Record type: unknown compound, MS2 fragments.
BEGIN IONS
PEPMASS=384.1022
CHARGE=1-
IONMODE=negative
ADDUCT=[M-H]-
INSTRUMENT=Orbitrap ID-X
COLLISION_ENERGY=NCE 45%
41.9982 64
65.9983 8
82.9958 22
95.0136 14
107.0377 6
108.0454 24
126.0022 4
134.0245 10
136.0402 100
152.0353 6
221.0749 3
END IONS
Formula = C19H19N3O4S
Smiles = C1C2CC(C1NC(=O)c1cccs1)N(C(=O)Nc1ccc3c(c1)OCO3)C2
